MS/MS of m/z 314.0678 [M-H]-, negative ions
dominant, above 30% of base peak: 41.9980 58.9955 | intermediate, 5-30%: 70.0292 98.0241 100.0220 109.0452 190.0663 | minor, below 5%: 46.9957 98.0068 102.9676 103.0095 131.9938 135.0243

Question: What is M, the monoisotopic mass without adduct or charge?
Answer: 315.0763
Question: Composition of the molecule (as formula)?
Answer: C14H18FNO2S2
Question: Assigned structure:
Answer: O=C(Cc1ccc(F)cc1)NCC1(O)CSCCSC1
Question: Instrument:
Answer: Orbitrap ID-X
Question: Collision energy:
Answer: NCE 60
